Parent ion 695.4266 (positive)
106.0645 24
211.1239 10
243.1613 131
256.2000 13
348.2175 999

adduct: [2M+H]+
neutral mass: 347.2110
formula: C21H25N5
rdbe: 12
smiles: Cc1ccncc1CNc1ccc(Cc2nnc3n2CCCCC3)cc1
instrument: Bruker timsTOF Pro 2
collision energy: 20/40/60 eV combined
ccs: 264.2
